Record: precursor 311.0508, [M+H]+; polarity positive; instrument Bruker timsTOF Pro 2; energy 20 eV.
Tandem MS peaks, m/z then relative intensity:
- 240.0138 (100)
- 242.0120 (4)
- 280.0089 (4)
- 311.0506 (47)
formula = C12H15BrN4O
smiles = CCn1c(NC(=O)CNC)nc2ccc(Br)cc21
